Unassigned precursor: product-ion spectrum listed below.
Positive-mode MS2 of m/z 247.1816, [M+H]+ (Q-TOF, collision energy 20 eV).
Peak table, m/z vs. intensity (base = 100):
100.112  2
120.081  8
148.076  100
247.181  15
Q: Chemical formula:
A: C15H22N2O
Q: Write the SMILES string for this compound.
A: CN(C(=O)CCCc1ccccn1)C1CCCC1
